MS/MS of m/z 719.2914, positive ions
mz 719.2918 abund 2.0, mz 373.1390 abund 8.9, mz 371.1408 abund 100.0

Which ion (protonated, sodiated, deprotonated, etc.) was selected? [2M+Na]+. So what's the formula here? C18H24N2O3S. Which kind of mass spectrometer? Bruker timsTOF Pro 2. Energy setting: stepped 20/40/60 eV. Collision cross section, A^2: 264.4.
